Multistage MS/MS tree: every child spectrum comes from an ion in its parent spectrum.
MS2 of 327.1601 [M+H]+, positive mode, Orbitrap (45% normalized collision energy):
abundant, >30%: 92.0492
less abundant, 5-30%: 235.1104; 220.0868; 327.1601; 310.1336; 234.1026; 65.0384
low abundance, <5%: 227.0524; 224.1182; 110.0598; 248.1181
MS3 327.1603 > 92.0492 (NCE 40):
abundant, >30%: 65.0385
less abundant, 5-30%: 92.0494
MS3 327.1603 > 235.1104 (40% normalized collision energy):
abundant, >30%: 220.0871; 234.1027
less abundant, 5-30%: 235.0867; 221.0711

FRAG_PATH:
C21H19N4+ -(C15H13N3)-> C6H6N+
C21H19N4+ -(C6H6N)-> C15H13N3+
Neutral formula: C21H18N4
Give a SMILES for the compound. Cc1ccc2nc(NCc3cccnc3)nc(-c3ccccc3)c2c1
